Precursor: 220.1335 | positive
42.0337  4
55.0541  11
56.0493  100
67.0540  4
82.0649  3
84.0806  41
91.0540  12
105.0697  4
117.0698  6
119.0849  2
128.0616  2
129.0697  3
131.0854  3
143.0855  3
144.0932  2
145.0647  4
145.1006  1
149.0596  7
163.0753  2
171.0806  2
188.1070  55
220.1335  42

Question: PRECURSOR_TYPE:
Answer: [M+H]+
Question: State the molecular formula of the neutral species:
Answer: C13H17NO2
Question: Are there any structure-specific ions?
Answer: 91.0540 = benzyl/tropylium, 84.0806 = tetrahydropyridinium (piperidine type)
Question: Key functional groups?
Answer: ester; methoxy; secondary amine; benzene ring; piperidine
Question: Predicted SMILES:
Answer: COC(=O)c1cccc(C2CCNCC2)c1
Question: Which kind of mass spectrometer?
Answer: Orbitrap ID-X
Question: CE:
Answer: NCE 45
